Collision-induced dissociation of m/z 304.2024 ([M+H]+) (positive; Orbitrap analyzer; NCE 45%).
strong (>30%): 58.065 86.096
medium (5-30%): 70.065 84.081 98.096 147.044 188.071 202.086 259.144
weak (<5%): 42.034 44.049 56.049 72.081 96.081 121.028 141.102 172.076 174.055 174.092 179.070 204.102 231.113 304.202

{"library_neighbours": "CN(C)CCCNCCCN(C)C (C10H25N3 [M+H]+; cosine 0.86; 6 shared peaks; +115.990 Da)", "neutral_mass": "303.1947", "formula": "C17H25N3O2", "smiles": "c12ccccc1oc(=O)cc2NCCCNCCCN(C)C"}
